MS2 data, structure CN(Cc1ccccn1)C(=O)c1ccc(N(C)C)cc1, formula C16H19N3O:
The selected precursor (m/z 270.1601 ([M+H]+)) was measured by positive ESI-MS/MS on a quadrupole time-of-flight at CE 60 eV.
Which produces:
strong (>30%): 77.0399 79.0552 91.0553 104.0507 105.0580 120.0816 148.0763
medium (5-30%): 80.0507 92.0507 93.0699 103.0552 118.0660 119.0737
weak (<5%): 93.0590 94.0661 117.0579
CCS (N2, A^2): 164.7
